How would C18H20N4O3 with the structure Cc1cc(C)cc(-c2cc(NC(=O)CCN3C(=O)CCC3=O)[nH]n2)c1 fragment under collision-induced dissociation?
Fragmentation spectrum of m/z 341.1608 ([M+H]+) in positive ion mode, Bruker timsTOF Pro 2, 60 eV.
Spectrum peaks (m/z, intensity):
188.119;1.00, 224.120;0.89, 144.082;0.60, 105.070;0.56, 131.074;0.53, 198.103;0.46, 146.097;0.43, 130.066;0.31, 171.092;0.30, 146.085;0.29, 128.063;0.28, 147.093;0.23, 84.045;0.17, 143.086;0.17, 119.086;0.17, 117.071;0.15
CCS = 190.0
